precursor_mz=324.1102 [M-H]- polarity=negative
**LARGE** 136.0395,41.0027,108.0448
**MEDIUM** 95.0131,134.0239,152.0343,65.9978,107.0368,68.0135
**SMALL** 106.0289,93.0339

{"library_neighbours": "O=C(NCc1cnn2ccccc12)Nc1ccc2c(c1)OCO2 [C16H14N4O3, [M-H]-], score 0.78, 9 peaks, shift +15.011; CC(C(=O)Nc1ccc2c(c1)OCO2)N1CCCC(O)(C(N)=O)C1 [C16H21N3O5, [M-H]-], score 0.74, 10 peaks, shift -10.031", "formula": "C16H15N5O3", "name": "N-(2H-1,3-BENZODIOXOL-5-YL)-3-({IMIDAZO[1,2-A]PYRAZIN-3-YL}AMINO)PROPANAMIDE", "smiles": "O=C(CCNc1cnc2cnccn12)Nc1ccc2c(c1)OCO2", "instrument": "Orbitrap ID-X", "collision_energy": "60% (normalized)"}
